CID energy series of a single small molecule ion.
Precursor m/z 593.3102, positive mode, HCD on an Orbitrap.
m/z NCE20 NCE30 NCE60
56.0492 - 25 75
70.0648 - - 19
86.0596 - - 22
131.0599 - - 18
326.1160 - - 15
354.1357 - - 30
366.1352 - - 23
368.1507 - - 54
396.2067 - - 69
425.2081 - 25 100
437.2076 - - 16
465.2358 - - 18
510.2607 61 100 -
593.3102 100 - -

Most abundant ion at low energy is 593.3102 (C32H37N10O2+); at high energy it is 425.2081 (C25H25N6O+).
ADDUCT: [M+H]+
FORMULA: C32H36N10O2
SMILES: CN1CCN(c2ccc3nc(-c4ccc5nc(-c6cccc(OCCCC(=O)NCCCN=[N+]=[N-])c6)[nH]c5c4)[nH]c3c2)CC1
NAME: Targapremir-210
